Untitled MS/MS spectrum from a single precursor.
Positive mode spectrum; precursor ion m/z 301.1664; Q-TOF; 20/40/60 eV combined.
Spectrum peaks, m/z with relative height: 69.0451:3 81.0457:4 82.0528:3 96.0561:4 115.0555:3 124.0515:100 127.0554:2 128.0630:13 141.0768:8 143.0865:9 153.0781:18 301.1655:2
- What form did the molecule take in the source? [M+H]+
- How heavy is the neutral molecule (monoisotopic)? 300.1586
- Fragment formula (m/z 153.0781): C6H9N4O+
- Loss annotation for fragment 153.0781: C10H12O
- Which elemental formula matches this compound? C16H20N4O2
- Hydrogen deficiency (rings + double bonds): 9
- Any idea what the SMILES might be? Cn1cc(NC(=O)NCC2CCOC2c2ccccc2)cn1
